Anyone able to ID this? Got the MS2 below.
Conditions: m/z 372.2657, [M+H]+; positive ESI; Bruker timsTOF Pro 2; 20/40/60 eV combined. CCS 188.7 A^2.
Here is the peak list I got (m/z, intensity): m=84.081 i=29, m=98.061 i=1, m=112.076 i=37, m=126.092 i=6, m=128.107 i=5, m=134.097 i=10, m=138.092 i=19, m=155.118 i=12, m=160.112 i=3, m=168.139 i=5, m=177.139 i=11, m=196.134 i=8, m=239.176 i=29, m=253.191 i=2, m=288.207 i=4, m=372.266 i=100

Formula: C22H33N3O2
Smiles: CCC(C)C(=O)N1CCCC(C(=O)N2CCN(C)CC2c2ccccc2)C1
